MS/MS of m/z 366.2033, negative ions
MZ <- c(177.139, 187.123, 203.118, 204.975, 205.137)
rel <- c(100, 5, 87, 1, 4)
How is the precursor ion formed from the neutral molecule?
[M+HCOO]-
Formula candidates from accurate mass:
C15H29F2N3S (+0.2 ppm), C17H27N3O3 (-0.5 ppm), C11H28N7O2P (+2.8 ppm), C17H30ClF2N (+5.0 ppm); 15 CHNOPSFCl formulas within 10 ppm
Suggest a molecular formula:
C17H27N3O3
Major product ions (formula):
203.118 C12H15N2O-; 187.123 C12H15N2-; 177.139 C11H17N2-
Structure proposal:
C1C(O)CN(C(=O)Cc2c(C)nc(C(C)CC)nc2C)C1CO
Which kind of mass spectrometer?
Bruker timsTOF Pro 2
Collision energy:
40 eV
Collision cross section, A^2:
196.4
